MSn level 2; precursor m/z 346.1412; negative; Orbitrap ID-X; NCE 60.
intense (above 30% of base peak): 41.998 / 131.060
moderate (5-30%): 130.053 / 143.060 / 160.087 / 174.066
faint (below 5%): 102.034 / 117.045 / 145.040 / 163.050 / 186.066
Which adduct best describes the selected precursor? [M-H]-
Which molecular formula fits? C18H17N7O
Translate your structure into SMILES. O=C(NCCc1nc2ccccc2[nH]1)C(c1ccccc1)n1cnnn1
